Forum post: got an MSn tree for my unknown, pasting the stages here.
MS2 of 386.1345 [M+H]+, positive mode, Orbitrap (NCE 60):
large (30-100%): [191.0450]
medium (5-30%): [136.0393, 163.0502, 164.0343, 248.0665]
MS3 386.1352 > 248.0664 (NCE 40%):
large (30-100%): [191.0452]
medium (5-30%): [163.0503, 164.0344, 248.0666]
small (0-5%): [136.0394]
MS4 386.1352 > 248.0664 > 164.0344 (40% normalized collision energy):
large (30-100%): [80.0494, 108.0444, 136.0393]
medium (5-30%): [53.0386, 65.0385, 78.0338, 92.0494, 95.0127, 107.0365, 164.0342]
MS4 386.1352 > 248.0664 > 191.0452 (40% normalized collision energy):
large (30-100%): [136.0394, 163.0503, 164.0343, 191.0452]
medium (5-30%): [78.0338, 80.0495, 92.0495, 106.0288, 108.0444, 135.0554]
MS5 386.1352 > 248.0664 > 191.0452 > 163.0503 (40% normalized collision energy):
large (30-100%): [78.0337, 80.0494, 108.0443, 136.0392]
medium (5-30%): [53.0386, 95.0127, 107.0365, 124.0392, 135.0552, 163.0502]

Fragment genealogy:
C19H20N3O6+ -(C8H10O2)-> C11H10N3O4+ -(C2H3NO)-> C9H7N2O3+ -(CO)-> C8H7N2O2+
{"formula": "C19H19N3O6", "smiles": "O(C)c1cccc(C2C3=C(COC3=O)Nc3c2c(=O)n(C)c(=O)n3C)c1OC"}
